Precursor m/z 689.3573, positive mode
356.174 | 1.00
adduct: [2M+Na]+
neutral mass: 333.1841
formula: C21H23N3O
fragments: 356.174 C21H23N3NaO+
instrument: Bruker timsTOF Pro 2
collision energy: 40 eV
ccs: 245.4
